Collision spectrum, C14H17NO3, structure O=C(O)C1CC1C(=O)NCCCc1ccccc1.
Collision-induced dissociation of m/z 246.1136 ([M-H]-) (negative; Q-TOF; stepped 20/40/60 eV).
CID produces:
[246.114, 28] [C14H16NO3-]
[228.103, 6] [C14H14NO2-]
[202.124, 100] [C13H16NO-]
[110.025, 5] [C5H4NO2-]
[84.046, 18] [C4H6NO-]
